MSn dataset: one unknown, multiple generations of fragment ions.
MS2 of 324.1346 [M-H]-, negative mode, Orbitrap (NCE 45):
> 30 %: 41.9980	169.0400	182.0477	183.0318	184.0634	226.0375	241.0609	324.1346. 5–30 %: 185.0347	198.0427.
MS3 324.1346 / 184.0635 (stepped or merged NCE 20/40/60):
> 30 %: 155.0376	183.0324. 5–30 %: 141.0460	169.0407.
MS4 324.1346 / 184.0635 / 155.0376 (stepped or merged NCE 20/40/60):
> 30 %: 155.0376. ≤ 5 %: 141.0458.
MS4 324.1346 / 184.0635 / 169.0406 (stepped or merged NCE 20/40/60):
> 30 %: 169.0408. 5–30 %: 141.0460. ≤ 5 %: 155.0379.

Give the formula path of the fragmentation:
C18H18N3O3-, minus C7H10NO2 gives C11H8N2O-, minus CH3N gives C10H5NO-
C18H18N3O3-, minus C7H10NO2 gives C11H8N2O-, minus CH3 gives C10H5N2O-
FORMULA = C18H19N3O3
SMILES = COc1ccc2nccc(C(=O)Nc3cc(C(C)(C)C)no3)c2c1
